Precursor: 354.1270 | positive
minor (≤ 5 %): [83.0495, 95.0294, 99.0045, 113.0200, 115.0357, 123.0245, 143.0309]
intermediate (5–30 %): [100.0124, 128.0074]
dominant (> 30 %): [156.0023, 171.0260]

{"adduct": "[M+H]+", "candidate_formulas": "C16H17F2N3O4 (+2.9 ppm), C11H17F6N3O3 (+6.5 ppm), C11H24ClN7S2 (-7.3 ppm); 82 CHNOPSFCl formulas within 10 ppm", "formula": "C16H17F2N3O4", "precursor_ion": "C16H18F2N3O4+", "fragments": "171.0260 C8H5F2O2+; 115.0357 C6H5F2+; 113.0200 C6H3F2+; 95.0294 C6H4F+; 83.0495 C5H7O+", "rdbe": "9", "smiles": "C(NC(=O)c1c(F)ccc(F)c1OC)C1CCOC1c1nc(C)no1", "name": "3,6-difluoro-2-methoxy-N-{[(2S,3S)-2-(3-methyl-1,2,4-oxadiazol-5-yl)oxolan-3-yl]methyl}benzamide", "instrument": "Bruker timsTOF Pro 2", "collision_energy": "60 eV", "ccs": "173.9"}
